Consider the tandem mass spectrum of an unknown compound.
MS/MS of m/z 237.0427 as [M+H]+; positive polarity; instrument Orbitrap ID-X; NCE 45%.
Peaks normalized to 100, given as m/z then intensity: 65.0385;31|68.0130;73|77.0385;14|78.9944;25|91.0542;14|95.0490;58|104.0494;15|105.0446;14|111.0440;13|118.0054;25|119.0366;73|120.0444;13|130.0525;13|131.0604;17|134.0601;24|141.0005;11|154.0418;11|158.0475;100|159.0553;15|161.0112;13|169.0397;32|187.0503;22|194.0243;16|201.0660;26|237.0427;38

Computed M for [M+H]+: 237.0427 - 1.0073 = 236.0354
12 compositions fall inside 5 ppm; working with C11H9ClN2O2 (+0.7 ppm; RDBE 8).
Major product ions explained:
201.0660 C11H9N2O2+, loss of hydrogen chloride (ClH)
194.0243 C9H7ClN2O+, loss of C2H3O
187.0503 C10H7N2O2+, loss of CH3Cl
169.0397 C10H5N2O+, loss of CH5ClO
161.0112 C5H6ClN2O2+, loss of C6H4
159.0553 C9H7N2O+, loss of C2H3ClO
158.0475 C9H6N2O+, loss of C2H4ClO
77.0385 C6H5+, loss of C5H5ClN2O2; phenyl
Verdict: COc1cc(Cl)nn(-c2ccccc2)c1=O (formula C11H9ClN2O2).
